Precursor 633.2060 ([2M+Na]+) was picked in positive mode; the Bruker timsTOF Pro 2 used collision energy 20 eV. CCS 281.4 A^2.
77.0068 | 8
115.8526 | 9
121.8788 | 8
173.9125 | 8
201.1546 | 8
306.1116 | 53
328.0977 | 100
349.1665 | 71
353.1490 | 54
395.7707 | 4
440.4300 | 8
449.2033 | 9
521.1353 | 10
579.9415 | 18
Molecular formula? C16H19NO3S. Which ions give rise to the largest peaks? 328.0977 C16H19NNaO3S+, 77.0068 C2H5OS+. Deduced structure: CCS(=O)(=O)c1ccccc1NCc1ccccc1CO.
